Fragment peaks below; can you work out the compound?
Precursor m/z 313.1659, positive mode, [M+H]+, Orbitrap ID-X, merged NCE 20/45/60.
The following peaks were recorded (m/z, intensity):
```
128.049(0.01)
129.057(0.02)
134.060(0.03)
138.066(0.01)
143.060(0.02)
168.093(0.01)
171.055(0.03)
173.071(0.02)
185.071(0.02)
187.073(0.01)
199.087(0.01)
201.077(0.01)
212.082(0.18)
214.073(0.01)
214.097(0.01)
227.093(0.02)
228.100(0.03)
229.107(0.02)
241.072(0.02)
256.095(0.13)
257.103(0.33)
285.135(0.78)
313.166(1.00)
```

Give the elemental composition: C17H20N4O2
Structure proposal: CCOc1ccc(-n2nc3c(OCC)nnc(C)c3c2C)cc1
